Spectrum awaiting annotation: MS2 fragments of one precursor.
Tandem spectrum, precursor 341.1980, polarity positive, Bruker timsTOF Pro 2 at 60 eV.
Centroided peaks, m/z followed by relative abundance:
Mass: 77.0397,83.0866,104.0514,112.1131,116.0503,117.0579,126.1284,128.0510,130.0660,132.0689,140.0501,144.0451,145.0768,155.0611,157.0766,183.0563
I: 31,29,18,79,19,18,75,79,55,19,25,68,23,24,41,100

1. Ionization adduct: [M+H]+
2. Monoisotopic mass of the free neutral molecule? 340.1899
3. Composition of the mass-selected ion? C19H25N4O2+
4. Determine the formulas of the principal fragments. 183.0563 C11H7N2O+; 128.0510 C9H6N+; 112.1131 C7H14N+
5. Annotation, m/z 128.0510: C9H6N+
6. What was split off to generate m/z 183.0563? C8H18N2O
7. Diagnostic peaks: 77.0397 = phenyl
8. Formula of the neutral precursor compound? C19H24N4O2
9. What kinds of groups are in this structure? amide, benzene ring, piperidine, pyrazole
10. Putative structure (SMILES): CC1CC(C)CN(C(=O)Cn2cc(C(N)=O)c(-c3ccccc3)n2)C1
